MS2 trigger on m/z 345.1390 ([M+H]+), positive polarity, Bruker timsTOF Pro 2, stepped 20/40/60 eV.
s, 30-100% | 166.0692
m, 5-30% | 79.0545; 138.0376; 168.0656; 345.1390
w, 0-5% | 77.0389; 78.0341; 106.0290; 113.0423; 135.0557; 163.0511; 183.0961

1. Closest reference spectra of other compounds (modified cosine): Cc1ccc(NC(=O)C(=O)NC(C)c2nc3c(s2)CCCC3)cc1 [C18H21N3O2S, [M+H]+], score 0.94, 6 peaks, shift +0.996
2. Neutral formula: C17H20N4O2S
3. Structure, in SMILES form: CC(NC(=O)CNC(=O)c1ccccn1)c1nc2c(s1)CCCC2
